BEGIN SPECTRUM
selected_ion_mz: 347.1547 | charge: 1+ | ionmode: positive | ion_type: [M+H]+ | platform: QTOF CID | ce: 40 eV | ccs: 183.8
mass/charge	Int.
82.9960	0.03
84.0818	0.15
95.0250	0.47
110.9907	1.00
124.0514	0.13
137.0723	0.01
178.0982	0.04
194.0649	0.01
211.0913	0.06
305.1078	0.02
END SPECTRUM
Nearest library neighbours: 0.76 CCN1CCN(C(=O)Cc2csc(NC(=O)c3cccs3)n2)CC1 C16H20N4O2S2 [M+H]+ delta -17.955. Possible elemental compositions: C18H28Cl2O2 (+2.3 ppm), C17H22N4O2S (+3.1 ppm), C14H20F2N4O4 (+6.2 ppm), C19H23ClN2O2 (+7.6 ppm); 67 CHNOPSFCl formulas within 10 ppm. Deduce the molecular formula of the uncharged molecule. C17H22N4O2S. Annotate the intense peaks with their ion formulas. 211.0913 C10H15N2OS+; 178.0982 C9H12N3O+; 124.0514 C5H6N3O+; 110.9907 C5H3OS+; 95.0250 C4H3N2O+; 84.0818 C5H10N+. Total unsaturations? 9. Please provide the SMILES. c1cc(C(=O)NC2CCN(C(=O)c3ccnn3C(C)C)CC2)cs1.
